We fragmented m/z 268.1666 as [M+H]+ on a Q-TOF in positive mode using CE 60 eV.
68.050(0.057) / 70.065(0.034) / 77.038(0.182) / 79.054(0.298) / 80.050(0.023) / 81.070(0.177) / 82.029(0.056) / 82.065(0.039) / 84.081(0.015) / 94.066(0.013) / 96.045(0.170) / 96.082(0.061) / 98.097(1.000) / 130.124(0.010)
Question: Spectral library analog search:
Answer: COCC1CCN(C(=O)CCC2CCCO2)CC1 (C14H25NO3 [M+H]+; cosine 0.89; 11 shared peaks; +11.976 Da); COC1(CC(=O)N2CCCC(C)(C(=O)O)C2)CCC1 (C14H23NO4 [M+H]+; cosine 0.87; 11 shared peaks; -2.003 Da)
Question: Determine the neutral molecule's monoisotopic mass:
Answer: 267.1583
Question: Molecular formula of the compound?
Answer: C13H21N3O3
Question: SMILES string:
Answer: COCC1CCN(C(=O)NCc2cc(C)no2)CC1
